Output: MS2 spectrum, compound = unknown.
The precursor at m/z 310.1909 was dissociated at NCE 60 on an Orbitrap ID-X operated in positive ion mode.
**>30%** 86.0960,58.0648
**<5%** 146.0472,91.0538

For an [M+H]+ ion, the uncharged species has mass 310.1909 - 1.0073 = 309.1836 Da.
Taking C19H23N3O from the 6 candidates at 5 ppm (-1.6 ppm error, RDBE 10).
Major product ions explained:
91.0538 C7H7+, loss of C12H17N3O; benzyl/tropylium
86.0960 C5H12N+, loss of C14H12N2O
58.0648 C3H8N+, loss of C16H16N2O; dimethyliminium
Solution: Benzydamine (C19H23N3O), SMILES CN(C)CCCOc1nn(Cc2ccccc2)c2ccccc12.
Identify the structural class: Indazoles
